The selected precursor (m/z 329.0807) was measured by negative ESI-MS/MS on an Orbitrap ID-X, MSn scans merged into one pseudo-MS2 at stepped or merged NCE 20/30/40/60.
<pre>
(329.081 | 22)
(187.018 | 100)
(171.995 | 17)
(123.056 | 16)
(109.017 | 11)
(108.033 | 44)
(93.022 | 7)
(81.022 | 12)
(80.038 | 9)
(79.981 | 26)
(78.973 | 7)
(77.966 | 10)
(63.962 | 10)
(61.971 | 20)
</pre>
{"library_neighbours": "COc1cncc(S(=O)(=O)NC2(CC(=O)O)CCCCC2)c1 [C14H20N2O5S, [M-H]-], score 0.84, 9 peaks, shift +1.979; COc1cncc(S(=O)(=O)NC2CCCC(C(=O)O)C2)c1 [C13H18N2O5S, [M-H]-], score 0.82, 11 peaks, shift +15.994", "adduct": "[M-H]-", "candidate_formulas": "C22H15FS (+0.4 ppm), C13H18N2O6S (-1.8 ppm), C19H16F2OS (-3.1 ppm), C13H15F5O4 (-3.3 ppm), C21H14O4 (-3.7 ppm); 43 CHNOPSFCl formulas within 5 ppm", "formula": "C13H18N2O6S", "precursor_ion": "C13H17N2O6S-", "fragments": "187.018 C6H7N2O3S-; 171.995 C5H4N2O3S-; 109.017 C5H3NO2-; 81.022 C4H3NO-; 79.981 H2NO2S-; 77.966 NO2S-; 63.962 O2S-; 61.971 NOS-", "rdbe": "6", "groups": "carboxylic acid; methoxy; sulfonamide; pyridine", "smiles": "COc1cncc(S(=O)(=O)NCC2(C(=O)O)CCOCC2)c1"}
